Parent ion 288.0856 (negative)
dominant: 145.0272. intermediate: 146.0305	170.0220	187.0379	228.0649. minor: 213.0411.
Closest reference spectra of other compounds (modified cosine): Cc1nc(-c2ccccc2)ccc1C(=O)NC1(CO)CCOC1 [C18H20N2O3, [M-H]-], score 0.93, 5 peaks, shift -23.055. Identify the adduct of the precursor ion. [M-H]-. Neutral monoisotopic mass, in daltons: 289.0926. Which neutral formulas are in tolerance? C13H14F3NO3 (+1.0 ppm), C11H11F4N5 (-7.5 ppm), C6H17F2N7S2 (-9.0 ppm); 37 CHNOPSFCl formulas within 10 ppm. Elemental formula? C13H14F3NO3. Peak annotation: 228.0649 C11H9F3NO-, 170.0220 C8H3F3N-, 145.0272 C7H4F3-. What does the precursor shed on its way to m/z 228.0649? C2H4O2. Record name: methyl 2-methyl-2-{[4-(trifluoromethyl)phenyl]formamido}propanoate. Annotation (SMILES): COC(=O)C(C)(C)NC(=O)c1ccc(C(F)(F)F)cc1. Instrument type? Bruker timsTOF Pro 2. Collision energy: 40 eV. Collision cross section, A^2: 162.8.
